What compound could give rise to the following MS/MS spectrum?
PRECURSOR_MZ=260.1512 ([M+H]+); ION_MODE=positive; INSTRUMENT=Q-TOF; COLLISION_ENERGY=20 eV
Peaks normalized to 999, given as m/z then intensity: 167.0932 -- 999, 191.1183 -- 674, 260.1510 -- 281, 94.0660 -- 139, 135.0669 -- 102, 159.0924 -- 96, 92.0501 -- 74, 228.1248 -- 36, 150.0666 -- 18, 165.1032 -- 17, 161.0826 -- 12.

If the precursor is [M+H]+, then M = 260.1512 - 1.0073 = 259.1439 Da.
For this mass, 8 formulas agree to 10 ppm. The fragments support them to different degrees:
C10H18FN5O2 -2.0 ppm, 89%
C13H17N5O +2.4 ppm, 100%
C13H25NS2 +4.2 ppm, 53%
On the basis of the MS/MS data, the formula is C13H17N5O (+2.4 ppm; 8 rings and double bonds).
Explained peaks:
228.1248 C12H14N5+, loss of methanol (CH4O)
191.1183 C11H15N2O+, loss of C2H3N3
167.0932 C7H11N4O+, loss of C6H7N
159.0924 C10H11N2+, loss of C3H7N3O
135.0669 C6H7N4+, loss of C7H11NO
94.0660 C6H8N+, loss of C7H10N4O
92.0501 C6H6N+, loss of C7H12N4O
Annotated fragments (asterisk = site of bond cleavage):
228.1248 *C1CC(c2ncn[nH]2)N(Cc2cccnc2)C1
191.1183 *C1CC(OC)CN1Cc1cccnc1
167.0932 *N1CC(OC)CC1c1ncn[nH]1
159.0924 *C1CC(*)N(Cc2cccnc2)C1
Note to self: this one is COC1CC(c2ncn[nH]2)N(Cc2cccnc2)C1, C13H17N5O.
